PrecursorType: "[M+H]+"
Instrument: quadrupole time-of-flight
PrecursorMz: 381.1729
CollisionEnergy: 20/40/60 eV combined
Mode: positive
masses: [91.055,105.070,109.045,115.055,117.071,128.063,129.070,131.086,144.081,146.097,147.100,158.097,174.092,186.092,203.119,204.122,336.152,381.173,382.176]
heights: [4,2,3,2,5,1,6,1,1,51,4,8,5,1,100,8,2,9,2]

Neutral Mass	380.1649
Candidate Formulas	C12H23F2N8O2P (+1.7 ppm), C21H21FN4O2 (+2.0 ppm), C13H28F3N2O5P (-8.3 ppm), C15H26F2N4O3S (-9.8 ppm); 94 CHNOPSFCl formulas within 10 ppm
Formula	C21H21FN4O2
Fragments	109.045 C7H6F+
Smiles	c1(F)ccc(Cc2noc(CN3CCC(C(N)=O)(c4ccccc4)C3)n2)cc1
